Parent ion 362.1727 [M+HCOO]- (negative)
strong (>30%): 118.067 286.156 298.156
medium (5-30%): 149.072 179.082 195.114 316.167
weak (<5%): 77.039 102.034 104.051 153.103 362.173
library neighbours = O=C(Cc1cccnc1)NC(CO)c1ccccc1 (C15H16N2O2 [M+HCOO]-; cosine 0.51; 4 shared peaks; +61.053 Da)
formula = C17H23N3O3
fragments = 316.167 C17H22N3O3-, 298.156 C17H20N3O2-, 286.156 C16H20N3O2-, 195.114 C10H15N2O2-, 179.082 C9H11N2O2-, 149.072 C8H9N2O-, 118.067 C8H8N-, 77.039 C6H5-
neutral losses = CH2O2 (formic acid from the adduct) to 316.167
smiles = Cc1noc(C)c1C(C)CNC(=O)NC(CO)c1ccccc1
instrument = Bruker timsTOF Pro 2
collision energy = 20/40/60 eV combined
ccs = 187.8
